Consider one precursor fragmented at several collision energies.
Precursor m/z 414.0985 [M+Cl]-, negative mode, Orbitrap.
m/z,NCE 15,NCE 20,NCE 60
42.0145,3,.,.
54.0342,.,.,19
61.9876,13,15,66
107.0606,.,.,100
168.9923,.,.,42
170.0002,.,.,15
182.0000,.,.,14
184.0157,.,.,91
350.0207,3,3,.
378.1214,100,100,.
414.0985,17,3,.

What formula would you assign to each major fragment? 378.1214 C18H21ClN3O4-. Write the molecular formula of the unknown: C18H22ClN3O4. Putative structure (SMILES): COc1cc(CNC(=O)c2n[nH]c3c2CC(C)OC3C)cc(Cl)c1OC.
